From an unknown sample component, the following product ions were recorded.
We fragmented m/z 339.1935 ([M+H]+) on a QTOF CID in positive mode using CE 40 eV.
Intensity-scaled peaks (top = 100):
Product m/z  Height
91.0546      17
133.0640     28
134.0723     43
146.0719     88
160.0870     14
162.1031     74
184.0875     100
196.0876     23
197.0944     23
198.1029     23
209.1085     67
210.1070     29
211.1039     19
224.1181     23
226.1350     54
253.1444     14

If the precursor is [M+H]+, then M = 339.1935 - 1.0073 = 338.1862 Da.
10 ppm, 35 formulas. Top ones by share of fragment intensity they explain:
C20H25F3O +1.4 ppm, 51%
C18H22N6O +2.1 ppm, 93%
C22H26O3 -5.8 ppm, 54%
Alternative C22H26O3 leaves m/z 209.1085 unexplained; C18H22N6O annotates it as C14H13N2+.
The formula C18H22N6O best accounts for the observed fragments, at +2.1 ppm and RDBE 11.
Consistent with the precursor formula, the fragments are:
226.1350 C14H16N3+, loss of C4H7N3O
209.1085 C14H13N2+, loss of C4H10N4O
184.0875 C11H10N3+, loss of C7H13N3O
162.1031 C9H12N3+, loss of C9H11N3O
146.0719 C8H8N3+, loss of C10H15N3O
For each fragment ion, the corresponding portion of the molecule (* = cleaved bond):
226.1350 *C1CN(c2nc(C)ccc2C#N)CC1C1CC1
184.0875 *C1CN(c2nc(C)ccc2C#N)CC1*
Verdict: COCc1n[nH]c(C2CN(c3nc(C)ccc3C#N)CC2C2CC2)n1 (formula C18H22N6O).
